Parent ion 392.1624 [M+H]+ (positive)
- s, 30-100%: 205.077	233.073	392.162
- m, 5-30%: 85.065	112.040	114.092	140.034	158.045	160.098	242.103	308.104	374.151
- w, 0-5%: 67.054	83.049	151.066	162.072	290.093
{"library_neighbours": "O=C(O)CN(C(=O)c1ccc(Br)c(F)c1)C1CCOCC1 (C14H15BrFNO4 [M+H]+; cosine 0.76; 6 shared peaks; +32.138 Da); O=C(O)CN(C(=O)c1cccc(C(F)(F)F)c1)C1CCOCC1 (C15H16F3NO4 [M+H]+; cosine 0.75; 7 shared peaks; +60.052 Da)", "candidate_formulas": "C19H22FN3O5 (+2.0 ppm), C14H31ClNO7P (+6.3 ppm), C24H22FNO3 (-8.3 ppm); 109 CHNOPSFCl formulas within 10 ppm", "formula": "C19H22FN3O5", "smiles": "Cc1ccc(-c2noc(CCC(=O)N(CC(=O)O)C3CCOCC3)n2)cc1F", "name": "2-{3-[3-(3-fluoro-4-methylphenyl)-1,2,4-oxadiazol-5-yl]-N-(oxan-4-yl)propanamido}acetic acid", "instrument": "Bruker timsTOF Pro 2", "collision_energy": "20 eV", "ccs": "194.6"}
